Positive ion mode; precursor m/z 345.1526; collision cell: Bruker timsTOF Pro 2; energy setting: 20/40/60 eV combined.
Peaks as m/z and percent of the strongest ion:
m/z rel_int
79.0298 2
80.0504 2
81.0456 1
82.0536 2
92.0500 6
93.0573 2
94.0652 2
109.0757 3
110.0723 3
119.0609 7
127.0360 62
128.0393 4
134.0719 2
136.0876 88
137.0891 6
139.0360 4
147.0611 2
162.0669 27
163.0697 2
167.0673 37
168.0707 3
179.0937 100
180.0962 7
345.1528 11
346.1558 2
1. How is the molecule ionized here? [M+H]+
2. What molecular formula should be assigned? C18H18F2N4O
3. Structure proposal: O=C(Nc1ccc(C2CC2)nn1)NC1(c2c(F)cccc2F)CCC1
